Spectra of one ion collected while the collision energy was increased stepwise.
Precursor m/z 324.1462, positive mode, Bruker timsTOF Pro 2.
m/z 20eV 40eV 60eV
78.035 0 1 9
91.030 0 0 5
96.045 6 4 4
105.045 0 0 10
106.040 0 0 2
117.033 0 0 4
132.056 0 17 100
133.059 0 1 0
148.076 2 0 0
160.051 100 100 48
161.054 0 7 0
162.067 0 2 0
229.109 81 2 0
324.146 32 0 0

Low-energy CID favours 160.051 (C8H6N3O+), whereas high-energy CID favours 132.056 (C7H6N3+).
Which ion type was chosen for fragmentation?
[M+H]+
What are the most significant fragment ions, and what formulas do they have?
229.109 C12H13N4O+, 160.051 C8H6N3O+, 132.056 C7H6N3+
Formula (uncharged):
C17H17N5O2
Connectivity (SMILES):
Cn1ncc2cc(C(=O)N3CCC(Oc4ccccn4)C3)cnc21
